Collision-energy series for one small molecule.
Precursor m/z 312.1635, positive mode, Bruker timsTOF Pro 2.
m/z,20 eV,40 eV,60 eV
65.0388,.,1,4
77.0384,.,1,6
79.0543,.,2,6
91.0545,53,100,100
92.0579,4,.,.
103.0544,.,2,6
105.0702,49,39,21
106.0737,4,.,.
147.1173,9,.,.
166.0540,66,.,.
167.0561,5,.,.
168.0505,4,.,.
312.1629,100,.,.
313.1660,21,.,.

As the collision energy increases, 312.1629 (C16H26NO3S+) gives way to 91.0545 (C7H7+) as the dominant ion.
1. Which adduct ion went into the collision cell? [M+H]+
2. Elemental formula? C16H25NO3S
3. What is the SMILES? CCCS(=O)(=O)CC(=O)NCC(C)(C)Cc1ccccc1
4. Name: N-(2,2-dimethyl-3-phenylpropyl)-2-(propane-1-sulfonyl)acetamide
